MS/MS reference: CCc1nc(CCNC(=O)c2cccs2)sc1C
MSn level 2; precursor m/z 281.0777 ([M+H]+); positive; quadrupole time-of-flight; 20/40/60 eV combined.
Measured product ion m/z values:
154.0691 (100), 110.9904 (19), 281.0782 (17), 139.0454 (13), 156.0655 (5), 138.0375 (3)
Ion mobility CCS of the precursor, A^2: 162.0
